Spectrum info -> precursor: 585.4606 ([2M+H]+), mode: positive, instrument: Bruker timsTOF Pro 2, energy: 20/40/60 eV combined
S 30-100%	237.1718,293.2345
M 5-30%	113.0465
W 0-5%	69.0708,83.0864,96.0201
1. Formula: C16H28N4O
2. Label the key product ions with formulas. 293.2345 C16H29N4O+, 237.1718 C12H21N4O+, 113.0465 C3H5N4O+
3. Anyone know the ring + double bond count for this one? 5
4. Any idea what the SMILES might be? CC1(CNC(=O)c2ncn(C(C)(C)C)n2)CCCCCC1
